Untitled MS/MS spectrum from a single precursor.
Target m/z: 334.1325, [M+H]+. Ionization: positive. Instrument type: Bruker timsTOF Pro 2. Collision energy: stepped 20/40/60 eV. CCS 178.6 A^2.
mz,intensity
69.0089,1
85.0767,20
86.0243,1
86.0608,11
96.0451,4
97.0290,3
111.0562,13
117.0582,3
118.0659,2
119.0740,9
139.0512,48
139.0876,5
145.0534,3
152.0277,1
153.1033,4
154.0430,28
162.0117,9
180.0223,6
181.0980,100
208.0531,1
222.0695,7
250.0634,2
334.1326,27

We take [M+H]+, so the intact neutral weighs 334.1325 - 1.0073 = 333.1252 Da.
Mass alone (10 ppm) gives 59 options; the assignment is C17H20ClN3O2, error +2.5 ppm, RDBE 9.
Identify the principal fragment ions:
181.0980 C9H13N2O2+, loss of C8H8ClN
154.0430 C8H9ClN+, loss of C9H12N2O2
111.0562 C5H7N2O+, loss of C12H14ClNO
86.0608 C4H8NO+, loss of C13H13ClN2O
85.0767 C4H9N2+, loss of C13H12ClNO2
The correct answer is 1-(6-chloro-2,3-dihydro-1H-indol-1-yl)-4-(3-propyl-1,2,4-oxadiazol-5-yl)butan-1-one, C17H20ClN3O2, SMILES CCCc1noc(CCCC(=O)N2CCc3ccc(Cl)cc32)n1.
